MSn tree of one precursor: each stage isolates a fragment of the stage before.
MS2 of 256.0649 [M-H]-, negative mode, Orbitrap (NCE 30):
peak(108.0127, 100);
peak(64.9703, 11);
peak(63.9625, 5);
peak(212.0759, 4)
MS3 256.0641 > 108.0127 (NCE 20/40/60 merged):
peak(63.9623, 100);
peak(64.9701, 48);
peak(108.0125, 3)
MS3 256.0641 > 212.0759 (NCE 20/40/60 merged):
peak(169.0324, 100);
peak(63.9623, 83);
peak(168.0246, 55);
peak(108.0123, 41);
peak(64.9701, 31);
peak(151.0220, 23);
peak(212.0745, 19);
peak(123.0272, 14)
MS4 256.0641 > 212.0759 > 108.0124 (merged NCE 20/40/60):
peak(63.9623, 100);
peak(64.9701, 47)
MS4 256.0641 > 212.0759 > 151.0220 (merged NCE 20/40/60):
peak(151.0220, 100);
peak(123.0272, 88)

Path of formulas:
C11H14NO4S- -(C9H8O2)-> C2H6NO2S-
C11H14NO4S- -(CO2)-> C10H14NO2S- -(C8H8)-> C2H6NO2S-
C11H14NO4S- -(CO2)-> C10H14NO2S- -(C2H7NO)-> C8H7OS-
Molecular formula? C11H15NO4S
Inferred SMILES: c1c(C(=O)O)cc(C)c(C)c1S(=O)(=O)N(C)C
